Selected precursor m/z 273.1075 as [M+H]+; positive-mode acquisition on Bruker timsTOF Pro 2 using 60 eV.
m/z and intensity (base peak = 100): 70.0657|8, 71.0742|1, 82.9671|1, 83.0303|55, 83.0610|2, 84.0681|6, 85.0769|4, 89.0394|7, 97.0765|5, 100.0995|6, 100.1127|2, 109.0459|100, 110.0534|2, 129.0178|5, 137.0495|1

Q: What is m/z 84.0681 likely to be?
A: C4H8N2+
Q: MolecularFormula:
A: C12H17FN2O2S
Q: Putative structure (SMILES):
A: Cc1cc(S(=O)(=O)N2CCN(C)CC2)ccc1F
